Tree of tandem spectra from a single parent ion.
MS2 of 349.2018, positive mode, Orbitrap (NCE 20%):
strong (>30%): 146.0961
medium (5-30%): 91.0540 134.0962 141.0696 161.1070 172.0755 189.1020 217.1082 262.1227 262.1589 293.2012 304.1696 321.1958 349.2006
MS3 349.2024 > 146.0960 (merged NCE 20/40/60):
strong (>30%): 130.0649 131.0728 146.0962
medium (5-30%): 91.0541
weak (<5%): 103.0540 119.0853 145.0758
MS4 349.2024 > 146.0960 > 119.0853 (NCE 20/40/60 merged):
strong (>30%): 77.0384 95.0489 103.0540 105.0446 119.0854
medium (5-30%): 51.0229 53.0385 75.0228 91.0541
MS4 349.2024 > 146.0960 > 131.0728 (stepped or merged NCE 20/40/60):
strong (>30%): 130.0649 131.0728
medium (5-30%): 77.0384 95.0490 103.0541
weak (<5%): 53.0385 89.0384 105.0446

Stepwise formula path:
C21H25N4O+ -(C11H13N3O)-> C10H12N+ -(CHN)-> C9H11+
C21H25N4O+ -(C11H13N3O)-> C10H12N+ -(CH3)-> C9H9N+
Give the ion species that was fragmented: [M+H]+
MolecularFormula: C21H24N4O
SMILES: Cc1ccc(-n2cc(C(=O)NC(C)CCc3ccccc3)nn2)cc1C
